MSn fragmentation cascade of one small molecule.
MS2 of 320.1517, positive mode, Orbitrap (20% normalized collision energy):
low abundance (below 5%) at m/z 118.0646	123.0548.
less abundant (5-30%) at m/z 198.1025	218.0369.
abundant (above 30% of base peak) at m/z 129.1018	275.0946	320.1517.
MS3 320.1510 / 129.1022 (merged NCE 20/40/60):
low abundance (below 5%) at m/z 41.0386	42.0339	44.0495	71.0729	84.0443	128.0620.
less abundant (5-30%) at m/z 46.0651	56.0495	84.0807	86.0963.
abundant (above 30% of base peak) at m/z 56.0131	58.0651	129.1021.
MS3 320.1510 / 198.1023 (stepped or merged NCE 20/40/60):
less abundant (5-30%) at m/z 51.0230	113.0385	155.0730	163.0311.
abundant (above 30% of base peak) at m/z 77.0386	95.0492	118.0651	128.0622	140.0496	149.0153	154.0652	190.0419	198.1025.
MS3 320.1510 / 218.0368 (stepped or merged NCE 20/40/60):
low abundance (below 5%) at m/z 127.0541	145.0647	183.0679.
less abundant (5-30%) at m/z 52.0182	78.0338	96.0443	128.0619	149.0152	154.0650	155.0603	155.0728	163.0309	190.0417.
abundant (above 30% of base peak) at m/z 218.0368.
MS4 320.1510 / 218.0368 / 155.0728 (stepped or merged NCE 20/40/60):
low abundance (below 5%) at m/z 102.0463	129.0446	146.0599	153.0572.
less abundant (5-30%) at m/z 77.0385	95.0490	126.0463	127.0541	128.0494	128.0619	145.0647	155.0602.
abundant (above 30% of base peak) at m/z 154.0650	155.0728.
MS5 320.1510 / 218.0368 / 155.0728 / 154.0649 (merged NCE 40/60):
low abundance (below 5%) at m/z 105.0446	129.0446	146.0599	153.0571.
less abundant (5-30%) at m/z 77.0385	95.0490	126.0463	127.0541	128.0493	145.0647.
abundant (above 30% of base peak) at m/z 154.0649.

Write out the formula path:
C17H23ClN3O+, minus C11H10ClN gives C6H13N2O+
C17H23ClN3O+, minus C5H14N2 gives C12H9ClNO+, minus CClO gives C11H9N+, minus H gives C11H8N+
adduct	[M+H]+
formula	C17H22ClN3O
smiles	CN(C)CCCNC(=O)c1cc(-c2ccc(Cl)cc2)cn1C
name	4-(4-chlorophenyl)-N-[3-(dimethylamino)propyl]-1-methyl-1H-pyrrole-2-carboxamide
